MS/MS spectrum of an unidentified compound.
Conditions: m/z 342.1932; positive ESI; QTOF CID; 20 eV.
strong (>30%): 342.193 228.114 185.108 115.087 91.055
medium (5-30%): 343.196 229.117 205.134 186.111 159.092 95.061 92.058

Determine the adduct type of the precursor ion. [M+H]+. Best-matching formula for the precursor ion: C18H24N5O2+. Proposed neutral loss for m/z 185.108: C6H11N3O2. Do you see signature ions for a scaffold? 91.055 = benzyl/tropylium. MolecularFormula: C18H23N5O2. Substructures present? lactam, urea, benzene ring, pyrazole. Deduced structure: CCN1CN(C(=O)NC(C)c2cnn(Cc3ccccc3)c2)CC1=O.
